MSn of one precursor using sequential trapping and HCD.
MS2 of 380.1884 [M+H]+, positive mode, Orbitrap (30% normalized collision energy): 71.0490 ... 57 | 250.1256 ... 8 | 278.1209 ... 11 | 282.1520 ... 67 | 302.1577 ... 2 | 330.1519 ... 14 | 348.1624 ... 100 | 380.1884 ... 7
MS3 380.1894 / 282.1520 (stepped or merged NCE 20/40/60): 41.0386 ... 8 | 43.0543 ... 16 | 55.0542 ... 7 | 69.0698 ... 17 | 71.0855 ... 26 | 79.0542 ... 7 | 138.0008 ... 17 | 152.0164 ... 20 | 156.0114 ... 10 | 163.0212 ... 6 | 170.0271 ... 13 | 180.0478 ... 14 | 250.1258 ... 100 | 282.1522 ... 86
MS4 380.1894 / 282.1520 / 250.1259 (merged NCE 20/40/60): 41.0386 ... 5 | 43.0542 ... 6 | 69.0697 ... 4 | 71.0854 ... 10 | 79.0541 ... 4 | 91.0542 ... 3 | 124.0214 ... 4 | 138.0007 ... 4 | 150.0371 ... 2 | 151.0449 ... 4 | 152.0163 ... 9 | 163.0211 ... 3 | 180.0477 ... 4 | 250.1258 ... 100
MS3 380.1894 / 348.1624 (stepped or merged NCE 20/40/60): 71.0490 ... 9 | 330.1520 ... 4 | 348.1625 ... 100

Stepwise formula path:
C20H30NO4S+, minus C5H6O2 gives C15H24NO2S+, minus CH4O gives C14H20NOS+
C20H30NO4S+, minus CH4O gives C19H26NO3S+
1. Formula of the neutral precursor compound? C20H29NO4S
2. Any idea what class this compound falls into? Thiophenes / Thiophene carboxylic acids and derivatives
3. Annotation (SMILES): CCC(C)(C)C1CCc2c(sc(NC(=O)C3CCCO3)c2C(=O)OC)C1
